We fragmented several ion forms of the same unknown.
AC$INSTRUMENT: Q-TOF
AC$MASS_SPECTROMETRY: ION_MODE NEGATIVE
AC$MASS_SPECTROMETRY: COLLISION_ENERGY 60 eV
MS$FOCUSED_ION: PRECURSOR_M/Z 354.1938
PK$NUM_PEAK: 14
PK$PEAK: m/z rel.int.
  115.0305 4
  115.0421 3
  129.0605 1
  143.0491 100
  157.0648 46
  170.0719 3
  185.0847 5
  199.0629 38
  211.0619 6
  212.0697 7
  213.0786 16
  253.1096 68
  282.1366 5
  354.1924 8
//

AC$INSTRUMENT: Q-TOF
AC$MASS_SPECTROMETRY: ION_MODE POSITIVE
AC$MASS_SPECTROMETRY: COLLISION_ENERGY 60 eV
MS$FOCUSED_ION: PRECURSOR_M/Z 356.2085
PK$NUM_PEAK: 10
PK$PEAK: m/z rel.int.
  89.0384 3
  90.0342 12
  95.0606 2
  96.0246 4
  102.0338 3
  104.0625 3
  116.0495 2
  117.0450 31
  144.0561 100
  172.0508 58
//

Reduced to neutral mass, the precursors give 355.2011 from 354.1938 as [M-H]-, 355.2012 from 356.2085 as [M+H]+.
Formula: C19H25N5O2
Fragments: from the [M-H]- precursor, 253.1096 C14H13N4O-; 213.0786 C11H9N4O-; 199.0629 C10H7N4O-; 157.0648 C11H9O-; 143.0491 C10H7O-
Smiles: c1n[nH]c(-c2ccc(C(=O)N3CCC(N4CCOC(C)C4)CC3)cc2)n1
